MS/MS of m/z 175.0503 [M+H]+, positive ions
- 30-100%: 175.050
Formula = C9H6N2O2
Precursor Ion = C9H7N2O2+
Groups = carboxylic acid; pyridine
Name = 1,7-NAPHTHYRIDINE-3-CARBOXYLIC ACID
Smiles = O=C(O)c1cnc2cnccc2c1
Instrument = Orbitrap ID-X
Collision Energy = NCE 20
